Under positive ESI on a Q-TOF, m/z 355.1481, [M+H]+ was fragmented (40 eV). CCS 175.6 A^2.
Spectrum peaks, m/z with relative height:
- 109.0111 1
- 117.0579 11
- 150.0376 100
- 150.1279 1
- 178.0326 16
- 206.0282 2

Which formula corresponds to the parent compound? C20H22N2O2S. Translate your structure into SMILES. CCN(C(=O)CN1C(=O)CSc2ccccc21)c1cc(C)ccc1C. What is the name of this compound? N-(2,5-dimethylphenyl)-N-ethyl-2-(3-oxo-3,4-dihydro-2H-1,4-benzothiazin-4-yl)acetamide.
